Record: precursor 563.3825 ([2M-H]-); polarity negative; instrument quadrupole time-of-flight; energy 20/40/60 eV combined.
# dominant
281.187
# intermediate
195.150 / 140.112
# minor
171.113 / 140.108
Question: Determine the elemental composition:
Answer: C15H26N2O3
Question: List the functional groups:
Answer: carboxylic acid, amide, tertiary amine, piperazine
Question: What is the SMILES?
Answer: C(=O)(O)CC(C)N1CCN(C(=O)CC2CCCC2)CC1
